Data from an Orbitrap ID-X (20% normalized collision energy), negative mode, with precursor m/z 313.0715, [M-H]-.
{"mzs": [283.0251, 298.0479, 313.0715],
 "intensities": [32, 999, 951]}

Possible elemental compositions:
C17H14O6 (-0.8 ppm), C18H15FO2S (+3.5 ppm), C10H11FN6O5 (+4.1 ppm); 36 CHNOPSFCl formulas within 5 ppm
Deduce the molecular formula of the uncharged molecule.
C17H14O6
What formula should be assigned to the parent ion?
C17H13O6-
Q: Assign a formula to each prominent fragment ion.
298.0479 C16H10O6-; 283.0251 C15H7O6-
Metabolite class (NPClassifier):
Shikimates and Phenylpropanoids > Flavonoids > Flavonols
Connectivity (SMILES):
COc1cc(O)c2c(=O)c(OC)c(-c3ccc(O)cc3)oc2c1
Structure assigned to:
Kumatakenin
Reported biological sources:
Glycyrrhiza glabra, Chiliadenus iphionoides, among others
